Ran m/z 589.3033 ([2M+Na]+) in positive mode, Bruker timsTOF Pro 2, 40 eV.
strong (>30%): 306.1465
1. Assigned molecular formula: C18H21NO2
2. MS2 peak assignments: 306.1465 C18H21NNaO2+
3. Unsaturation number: 9
